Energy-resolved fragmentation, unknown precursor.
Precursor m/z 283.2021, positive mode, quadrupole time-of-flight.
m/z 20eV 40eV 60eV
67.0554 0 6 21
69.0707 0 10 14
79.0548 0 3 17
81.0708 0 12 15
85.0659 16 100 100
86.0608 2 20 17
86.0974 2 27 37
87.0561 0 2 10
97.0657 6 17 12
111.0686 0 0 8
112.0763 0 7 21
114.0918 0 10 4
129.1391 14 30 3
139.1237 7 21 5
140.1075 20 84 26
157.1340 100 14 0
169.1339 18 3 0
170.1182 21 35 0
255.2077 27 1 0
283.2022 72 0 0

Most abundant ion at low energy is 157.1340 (C8H17N2O+); at high energy it is 85.0659 (C5H9O+).
Give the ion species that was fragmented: [M+H]+. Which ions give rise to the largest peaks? 255.2077 C14H27N2O2+; 170.1182 C9H16NO2+; 169.1339 C9H17N2O+; 157.1340 C8H17N2O+; 140.1075 C8H14NO+; 139.1237 C8H15N2+; 129.1391 C7H17N2+; 112.0763 C6H10NO+. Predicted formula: C15H26N2O3. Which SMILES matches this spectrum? CCCC1(C)C(=O)NCCN1C(=O)CC1CCCCO1.
